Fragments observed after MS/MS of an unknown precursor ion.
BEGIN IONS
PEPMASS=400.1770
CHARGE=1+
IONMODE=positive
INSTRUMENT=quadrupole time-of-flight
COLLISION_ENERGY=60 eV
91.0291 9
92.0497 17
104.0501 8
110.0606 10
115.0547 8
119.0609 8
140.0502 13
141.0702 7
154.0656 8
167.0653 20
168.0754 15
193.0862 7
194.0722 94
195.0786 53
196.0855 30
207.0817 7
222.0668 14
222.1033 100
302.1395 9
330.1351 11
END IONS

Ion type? [M+H]+. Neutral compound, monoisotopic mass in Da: 399.1695. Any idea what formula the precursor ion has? C23H22N5O2+. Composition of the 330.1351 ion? C19H16N5O+. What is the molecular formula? C23H21N5O2. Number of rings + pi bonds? 16. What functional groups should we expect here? amide, benzene ring, pyridine, pyrazole. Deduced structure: CCn1ncc2c(C(=O)Nc3cccc(NC(C)=O)c3)cc(-c3ccccc3)nc21.
